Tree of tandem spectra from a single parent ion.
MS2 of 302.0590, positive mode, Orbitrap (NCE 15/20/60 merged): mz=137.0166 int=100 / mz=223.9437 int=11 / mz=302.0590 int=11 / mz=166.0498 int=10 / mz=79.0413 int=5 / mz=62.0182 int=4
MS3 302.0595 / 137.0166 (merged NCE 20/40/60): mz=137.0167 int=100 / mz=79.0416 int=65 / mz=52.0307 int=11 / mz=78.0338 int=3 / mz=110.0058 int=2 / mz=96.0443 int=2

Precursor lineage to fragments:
C14H12N3O3S+, minus C8H7NO3 gives C6H5N2S+
Question: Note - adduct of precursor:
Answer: [M+H]+
Question: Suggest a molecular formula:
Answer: C14H11N3O3S
Question: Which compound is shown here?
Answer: N-(pyridin-3-ylcarbamothioyl)-1,3-benzodioxole-5-carboxamide
Question: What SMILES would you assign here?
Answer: O=C(NC(=S)Nc1cccnc1)c1ccc2c(c1)OCO2
